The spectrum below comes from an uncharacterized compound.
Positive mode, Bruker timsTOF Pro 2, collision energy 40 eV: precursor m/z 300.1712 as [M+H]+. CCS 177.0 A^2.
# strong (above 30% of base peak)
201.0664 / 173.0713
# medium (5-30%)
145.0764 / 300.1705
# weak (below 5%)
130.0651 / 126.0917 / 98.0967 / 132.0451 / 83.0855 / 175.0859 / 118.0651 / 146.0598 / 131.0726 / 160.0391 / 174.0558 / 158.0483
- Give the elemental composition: C17H21N3O2
- Structure, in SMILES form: Cc1c[nH]c(=O)n1-c1ccc(C(=O)N2CCCCCC2)cc1
